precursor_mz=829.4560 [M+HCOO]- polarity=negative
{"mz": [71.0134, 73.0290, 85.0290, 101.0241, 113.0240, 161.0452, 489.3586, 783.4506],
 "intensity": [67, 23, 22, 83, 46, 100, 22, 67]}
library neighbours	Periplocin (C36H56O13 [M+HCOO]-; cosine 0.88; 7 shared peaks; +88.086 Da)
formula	C41H68O14
fragments	783.4506 C41H67O14-; 489.3586 C30H49O5-; 161.0452 C6H9O5-; 113.0240 C5H5O3-; 101.0241 C4H5O3-; 85.0290 C4H5O2-; 73.0290 C3H5O2-; 71.0134 C3H3O2-
class	Lipids and lipid-like molecules > Steroids and steroid derivatives > Steroidal glycosides
name	Astragaloside III
smiles	CC(C)(O)C1CCC(C)(C2C(O)CC3(C)C4CC(O)C5C(C)(C)C(OC6OCC(O)C(O)C6OC6OC(CO)C(O)C(O)C6O)CCC56CC46CCC23C)O1
instrument	Orbitrap ID-X
collision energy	NCE 30
